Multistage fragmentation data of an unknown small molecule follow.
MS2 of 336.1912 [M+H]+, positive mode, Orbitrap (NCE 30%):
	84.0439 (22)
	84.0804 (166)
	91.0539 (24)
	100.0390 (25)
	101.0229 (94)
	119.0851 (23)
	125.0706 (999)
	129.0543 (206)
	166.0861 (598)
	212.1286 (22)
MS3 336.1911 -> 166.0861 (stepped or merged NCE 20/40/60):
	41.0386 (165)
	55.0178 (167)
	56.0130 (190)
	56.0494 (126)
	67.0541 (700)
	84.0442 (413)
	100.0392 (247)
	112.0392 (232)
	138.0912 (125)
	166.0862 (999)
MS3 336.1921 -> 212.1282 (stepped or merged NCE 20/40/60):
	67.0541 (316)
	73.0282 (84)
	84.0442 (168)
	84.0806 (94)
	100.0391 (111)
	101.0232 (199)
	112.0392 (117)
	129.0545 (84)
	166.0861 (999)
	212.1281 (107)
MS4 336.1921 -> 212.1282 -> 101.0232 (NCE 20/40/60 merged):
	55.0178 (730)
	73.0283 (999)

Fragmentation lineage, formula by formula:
C17H26N3O4+ -(C8H14N2O2)-> C9H12NO2+
C17H26N3O4+ -(C6H8N2O)-> C11H18NO3+ -(C7H13N)-> C4H5O3+
Formula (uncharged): C17H25N3O4. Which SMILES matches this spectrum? C1(Oc2cc(C)nc(C)n2)CCN(C(=O)CCC(=O)OCC)CC1.
